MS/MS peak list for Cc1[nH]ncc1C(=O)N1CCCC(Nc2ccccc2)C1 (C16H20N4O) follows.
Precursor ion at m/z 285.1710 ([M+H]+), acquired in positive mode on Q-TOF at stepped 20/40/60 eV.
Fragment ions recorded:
- TALL: 84.082,109.040,192.114
- MEDIUM: 177.139,285.172
- SHORT: 82.030,203.119
Ion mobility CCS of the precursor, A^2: 168.2
